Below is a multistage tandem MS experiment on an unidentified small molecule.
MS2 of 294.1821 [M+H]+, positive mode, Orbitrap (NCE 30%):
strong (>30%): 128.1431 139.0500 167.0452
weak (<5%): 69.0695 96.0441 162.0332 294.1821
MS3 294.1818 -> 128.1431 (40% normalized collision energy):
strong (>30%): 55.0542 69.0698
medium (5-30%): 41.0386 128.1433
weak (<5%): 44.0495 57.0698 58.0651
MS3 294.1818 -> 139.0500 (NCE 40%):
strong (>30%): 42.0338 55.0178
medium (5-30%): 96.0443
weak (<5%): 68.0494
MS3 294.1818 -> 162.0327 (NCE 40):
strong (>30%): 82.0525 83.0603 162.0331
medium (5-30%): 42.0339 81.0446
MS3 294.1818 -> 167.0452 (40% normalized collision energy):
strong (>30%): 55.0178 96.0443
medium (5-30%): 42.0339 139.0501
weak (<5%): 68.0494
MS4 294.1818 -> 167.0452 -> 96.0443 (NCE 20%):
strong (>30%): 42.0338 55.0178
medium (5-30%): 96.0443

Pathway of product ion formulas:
C15H24N3O3+ -(C7H6N2O3)-> C8H18N+
C15H24N3O3+ -(C9H17NO)-> C6H7N2O2+
C15H24N3O3+ -(C8H17N)-> C7H7N2O3+ -(C2HNO2)-> C5H6NO+
1. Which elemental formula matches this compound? C15H23N3O3
2. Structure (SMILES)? Cc1[nH]c(=O)[nH]c(=O)c1CC(=O)N1CC(C)CCCC1C
